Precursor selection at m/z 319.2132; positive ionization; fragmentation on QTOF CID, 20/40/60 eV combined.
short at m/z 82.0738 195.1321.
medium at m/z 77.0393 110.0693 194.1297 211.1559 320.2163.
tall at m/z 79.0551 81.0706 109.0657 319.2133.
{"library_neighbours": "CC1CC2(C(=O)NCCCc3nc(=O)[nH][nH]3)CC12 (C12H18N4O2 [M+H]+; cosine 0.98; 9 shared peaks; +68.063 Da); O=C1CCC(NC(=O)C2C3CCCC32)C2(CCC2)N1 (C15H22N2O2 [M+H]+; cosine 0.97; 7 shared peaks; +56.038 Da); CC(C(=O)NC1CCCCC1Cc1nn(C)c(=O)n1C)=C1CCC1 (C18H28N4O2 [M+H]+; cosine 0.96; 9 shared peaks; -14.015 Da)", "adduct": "[M+H]+", "formula": "C17H26N4O2", "fragments": "211.1559 C10H19N4O+, 194.1297 C10H16N3O+, 109.0657 C7H9O+, 81.0706 C6H9+, 79.0551 C6H7+, 77.0393 C6H5+", "groups": "amide", "smiles": "CC(C(=O)NC1CCCCC1Cc1n[nH]c(=O)n1C)=C1CCC1"}
